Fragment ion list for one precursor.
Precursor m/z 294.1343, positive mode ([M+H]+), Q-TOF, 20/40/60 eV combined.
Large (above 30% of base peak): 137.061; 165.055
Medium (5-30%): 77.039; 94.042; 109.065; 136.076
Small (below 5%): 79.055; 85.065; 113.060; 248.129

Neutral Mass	293.1263
Precursor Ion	C15H20NO5+
Fragments	165.055 C9H9O3+; 137.061 C8H9O2+; 109.065 C7H9O+
Formula	C15H19NO5
Groups	carboxylic acid; amide; methoxy; benzene ring
Smiles	COc1ccc(C(NC(=O)C2CCCOC2)C(=O)O)cc1
